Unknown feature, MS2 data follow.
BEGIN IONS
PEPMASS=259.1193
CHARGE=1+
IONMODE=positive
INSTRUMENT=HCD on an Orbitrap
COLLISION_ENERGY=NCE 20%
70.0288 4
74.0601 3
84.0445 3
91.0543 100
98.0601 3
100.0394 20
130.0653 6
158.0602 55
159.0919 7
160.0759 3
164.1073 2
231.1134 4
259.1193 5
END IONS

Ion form [M+H]+; neutral M computed as 259.1193 - 1.0073 = 258.1120.
With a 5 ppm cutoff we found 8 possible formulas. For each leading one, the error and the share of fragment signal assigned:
C13H14N4O2 +1.3 ppm, 100%
C8H17F3N4S -2.2 ppm, 3%
C10H15FN4O3 -3.1 ppm, 64%
C13H22OS2 +3.2 ppm, 47%
C8H15ClN8 +4.7 ppm, 47%
The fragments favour C13H14N4O2 (+1.3 ppm; RDBE 9).
Fragments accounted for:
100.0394 C4H6NO2+, loss of C9H9N3
91.0543 C7H7+, loss of C6H8N4O2; benzyl/tropylium
74.0601 C3H8NO+, loss of C10H7N3O
70.0288 C3H4NO+, loss of C10H11N3O
Structural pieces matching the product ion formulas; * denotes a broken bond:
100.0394 *C(=O)N1CC(O)C1
91.0543 *Cc1ccccc1
74.0601 *N1CC(O)C1
70.0288 *N1CC(O)C1
Structure: n1nc(C(=O)N2CC(O)C2)cn1Cc1ccccc1 (C13H14N4O2).
